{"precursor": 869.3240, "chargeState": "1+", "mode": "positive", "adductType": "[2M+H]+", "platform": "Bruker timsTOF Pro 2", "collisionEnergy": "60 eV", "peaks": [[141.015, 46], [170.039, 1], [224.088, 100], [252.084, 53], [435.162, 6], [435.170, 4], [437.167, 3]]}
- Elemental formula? C23H25ClF2N2O2
- Assign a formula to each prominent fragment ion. 224.088 C12H12F2NO+
- RDB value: 11
- Structure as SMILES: c1cc(C(=O)N2CCC(C(=O)Nc3c(CC)ccc(Cl)c3CC)CC2)c(F)cc1F
